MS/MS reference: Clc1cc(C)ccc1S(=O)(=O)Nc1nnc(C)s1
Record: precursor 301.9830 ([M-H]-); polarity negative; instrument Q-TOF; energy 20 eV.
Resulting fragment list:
113.0058(0.064),
188.9780(0.157) "C7H6ClO2S-",
228.9846(0.915),
301.9835(1.000) "C10H9ClN3O2S2-"
CCS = 163.8
